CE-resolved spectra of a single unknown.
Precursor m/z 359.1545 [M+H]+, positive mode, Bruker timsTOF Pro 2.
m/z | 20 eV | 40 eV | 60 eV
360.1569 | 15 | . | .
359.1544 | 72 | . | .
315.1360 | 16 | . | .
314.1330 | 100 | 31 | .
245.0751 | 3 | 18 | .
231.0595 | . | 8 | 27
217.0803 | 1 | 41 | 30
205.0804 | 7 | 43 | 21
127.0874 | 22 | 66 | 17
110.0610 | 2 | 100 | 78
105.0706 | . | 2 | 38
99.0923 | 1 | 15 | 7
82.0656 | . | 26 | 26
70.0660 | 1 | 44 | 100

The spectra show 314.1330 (C17H20N3OS+) as the strongest signal at low energy, with 70.0660 (C4H8N+) taking its place at high energy.
FRAGMENTS: 314.1330 C17H20N3OS+, 245.0751 C13H13N2OS+, 231.0595 C12H11N2OS+, 217.0803 C12H13N2S+, 205.0804 C11H13N2S+, 127.0874 C6H11N2O+, 110.0610 C6H8NO+, 105.0706 C8H9+
FORMULA: C18H22N4O2S
SMILES: Cc1cccc(Cc2cnc(NC(=O)CN3CCCC3C(N)=O)s2)c1
